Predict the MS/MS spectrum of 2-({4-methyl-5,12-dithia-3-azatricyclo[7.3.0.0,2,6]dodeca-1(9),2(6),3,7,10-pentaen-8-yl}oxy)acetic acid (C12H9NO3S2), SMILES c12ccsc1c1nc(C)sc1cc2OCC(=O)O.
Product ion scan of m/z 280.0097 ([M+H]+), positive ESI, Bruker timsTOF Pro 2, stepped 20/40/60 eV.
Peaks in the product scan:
280.011 -> 100 [C12H10NO3S2+]
220.998 -> 98 [C10H7NOS2+]
151.975 -> 39
108.003 -> 12
219.989 -> 9 [C10H6NOS2+]
191.994 -> 7 [C9H6NS2+]
150.967 -> 6
177.979 -> 5 [C8H4NS2+]
205.974 -> 5 [C9H4NOS2+]
193.001 -> 5 [C9H7NS2+]
160.022 -> 4
234.005 -> 3 [C11H8NOS2+]
180.978 -> 2
Collision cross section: 158.8
